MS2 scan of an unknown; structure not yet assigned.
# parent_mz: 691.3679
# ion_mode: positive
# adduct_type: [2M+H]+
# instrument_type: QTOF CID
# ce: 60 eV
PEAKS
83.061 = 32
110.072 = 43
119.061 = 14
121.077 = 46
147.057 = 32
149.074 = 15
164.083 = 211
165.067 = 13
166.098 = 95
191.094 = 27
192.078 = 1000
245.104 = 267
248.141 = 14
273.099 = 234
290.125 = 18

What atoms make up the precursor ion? C34H47N10O6+. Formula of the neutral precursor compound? C17H23N5O3. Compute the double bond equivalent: 9. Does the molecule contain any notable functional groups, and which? amide; lactam; pyrazole. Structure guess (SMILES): C(=O)(NCc1ccno1)C1CC(=O)N(C(C)(C)C)C1c1cnn(C)c1. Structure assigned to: 1-tert-butyl-2-(1-methyl-1H-pyrazol-4-yl)-N-[(1,2-oxazol-5-yl)methyl]-5-oxopyrrolidine-3-carboxamide.
